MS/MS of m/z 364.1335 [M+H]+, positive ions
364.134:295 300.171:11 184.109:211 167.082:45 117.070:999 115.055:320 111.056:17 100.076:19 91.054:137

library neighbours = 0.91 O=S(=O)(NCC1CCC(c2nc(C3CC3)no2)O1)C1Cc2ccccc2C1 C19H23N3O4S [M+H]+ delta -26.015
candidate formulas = C13H24ClF2NO6 (+0.6 ppm), C17H21N3O4S (+2.6 ppm), C20H18ClN5 (+3.2 ppm), C11H23F2N3O6S (-3.7 ppm), C16H24F2NO2PS (+7.9 ppm); 94 CHNOPSFCl formulas within 10 ppm
formula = C17H21N3O4S
fragments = 184.109 C8H14N3O2+, 167.082 C8H11N2O2+, 117.070 C9H9+, 115.055 C9H7+, 91.054 C7H7+
groups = sulfonamide; benzene ring
smiles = Cc1noc(C2CCC(CNS(=O)(=O)C3Cc4ccccc4C3)O2)n1
name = N-{[(2R,5S)-5-(3-methyl-1,2,4-oxadiazol-5-yl)oxolan-2-yl]methyl}-2,3-dihydro-1H-indene-2-sulfonamide
instrument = Bruker timsTOF Pro 2
collision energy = stepped 20/40/60 eV
ccs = 177.6
